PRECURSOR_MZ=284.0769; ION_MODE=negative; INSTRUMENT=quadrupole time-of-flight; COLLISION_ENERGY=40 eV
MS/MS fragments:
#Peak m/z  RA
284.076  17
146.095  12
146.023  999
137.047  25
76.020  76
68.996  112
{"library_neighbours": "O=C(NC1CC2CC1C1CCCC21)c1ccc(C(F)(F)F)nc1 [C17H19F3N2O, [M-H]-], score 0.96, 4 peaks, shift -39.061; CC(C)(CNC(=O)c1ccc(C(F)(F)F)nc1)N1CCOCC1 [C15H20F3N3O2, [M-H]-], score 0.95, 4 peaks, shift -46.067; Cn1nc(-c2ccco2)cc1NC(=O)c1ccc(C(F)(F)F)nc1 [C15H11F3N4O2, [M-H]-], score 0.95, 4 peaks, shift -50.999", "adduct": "[M-H]-", "formula": "C11H10F3N5O", "fragments": "146.023 C6H3F3N-, 68.996 CF3-", "smiles": "Cc1nc(NC(=O)c2ccc(C(F)(F)F)nc2)n(C)n1", "name": "N-(1,3-dimethyl-1H-1,2,4-triazol-5-yl)-6-(trifluoromethyl)pyridine-3-carboxamide"}
